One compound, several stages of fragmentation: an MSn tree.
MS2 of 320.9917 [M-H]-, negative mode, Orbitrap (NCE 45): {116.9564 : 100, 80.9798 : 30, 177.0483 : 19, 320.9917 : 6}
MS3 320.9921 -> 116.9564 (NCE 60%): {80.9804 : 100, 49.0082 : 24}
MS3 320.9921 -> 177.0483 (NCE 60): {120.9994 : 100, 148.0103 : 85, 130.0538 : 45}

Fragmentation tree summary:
C14H10ClN2OS2- -(C10H8N2OS)-> C4H2ClS-
Deduce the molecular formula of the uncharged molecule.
C14H11ClN2OS2
Putative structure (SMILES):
CCc1cccc2sc(NC(=O)c3ccc(Cl)s3)nc12
